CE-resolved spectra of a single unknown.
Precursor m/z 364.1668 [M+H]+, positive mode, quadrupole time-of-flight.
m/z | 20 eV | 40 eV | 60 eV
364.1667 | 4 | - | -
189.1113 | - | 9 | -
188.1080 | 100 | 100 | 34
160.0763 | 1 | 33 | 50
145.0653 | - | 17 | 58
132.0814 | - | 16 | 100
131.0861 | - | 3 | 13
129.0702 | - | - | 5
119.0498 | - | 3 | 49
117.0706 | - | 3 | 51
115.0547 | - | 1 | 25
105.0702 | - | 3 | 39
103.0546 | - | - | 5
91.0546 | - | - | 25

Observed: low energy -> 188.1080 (C12H14NO+) base peak; high energy -> 132.0814 (C9H10N+) base peak.
For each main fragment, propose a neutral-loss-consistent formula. 188.1080 C12H14NO+, 160.0763 C10H10NO+, 145.0653 C10H9O+, 132.0814 C9H10N+, 131.0861 C10H11+, 119.0498 C8H7O+, 117.0706 C9H9+, 115.0547 C9H7+. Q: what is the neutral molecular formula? C21H21N3O3. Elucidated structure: COc1ccc(-c2noc(CN3CCC4(C3)OCc3ccccc34)n2)cc1.
